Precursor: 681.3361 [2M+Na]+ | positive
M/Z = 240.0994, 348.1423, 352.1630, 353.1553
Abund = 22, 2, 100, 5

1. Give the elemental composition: C18H23N3O3
2. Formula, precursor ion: C36H46N6NaO6+
3. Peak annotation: 352.1630 C18H23N3NaO3+, 240.0994 C13H15NNaO2+
4. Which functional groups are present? alcohol; urea; benzene ring
5. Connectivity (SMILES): Cc1noc(C)c1NC(=O)NC(c1ccccc1)C1(CO)CCC1
6. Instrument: Bruker timsTOF Pro 2
7. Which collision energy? 40 eV
8. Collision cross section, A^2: 261.6
